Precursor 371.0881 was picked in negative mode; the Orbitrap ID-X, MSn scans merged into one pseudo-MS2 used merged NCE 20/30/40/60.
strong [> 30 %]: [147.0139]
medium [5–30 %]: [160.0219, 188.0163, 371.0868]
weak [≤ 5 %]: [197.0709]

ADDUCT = [M-H]-
CANDIDATE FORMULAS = C13H13N10O2P (-1.8 ppm), C19H20N2O2S2 (-3.3 ppm), C18H20Cl2F2N2 (-4.8 ppm); 78 CHNOPSFCl formulas within 5 ppm
FORMULA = C19H20N2O2S2
PRECURSOR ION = C19H19N2O2S2-
FRAGMENTS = 188.0163 C10H6NOS-, 160.0219 C9H6NS-, 147.0139 C8H5NS-
RDBE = 11
SMILES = O=C(CSc1c[nH]c2ccccc12)N1CCSC(c2ccco2)CC1
